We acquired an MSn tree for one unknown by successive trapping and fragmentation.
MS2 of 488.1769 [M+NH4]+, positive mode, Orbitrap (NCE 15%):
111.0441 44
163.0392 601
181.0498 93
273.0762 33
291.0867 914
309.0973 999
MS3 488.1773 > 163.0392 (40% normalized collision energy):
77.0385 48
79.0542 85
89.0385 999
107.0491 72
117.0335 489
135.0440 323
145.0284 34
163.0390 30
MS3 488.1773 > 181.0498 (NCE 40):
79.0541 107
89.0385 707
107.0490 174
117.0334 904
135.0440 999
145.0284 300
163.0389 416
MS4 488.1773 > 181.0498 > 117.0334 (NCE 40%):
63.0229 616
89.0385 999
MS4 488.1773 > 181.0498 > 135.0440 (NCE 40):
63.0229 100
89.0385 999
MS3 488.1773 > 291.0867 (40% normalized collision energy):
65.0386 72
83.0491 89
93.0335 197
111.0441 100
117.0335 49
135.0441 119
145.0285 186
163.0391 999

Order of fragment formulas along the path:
C21H30NO12+ -(C12H23NO9)-> C9H7O3+
C21H30NO12+ -(C12H21NO8)-> C9H9O4+ -(CH4O3)-> C8H5O+
C21H30NO12+ -(C12H21NO8)-> C9H9O4+ -(CH2O2)-> C8H7O2+
C21H30NO12+ -(C6H15NO6)-> C15H15O6+
What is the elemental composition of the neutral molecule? C21H26O12. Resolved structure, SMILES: C1(OC2OC(CO)C(O)C(O)C2O)C=CC(O)C(OC(=O)C=Cc2ccc(O)c(O)c2)C1O.
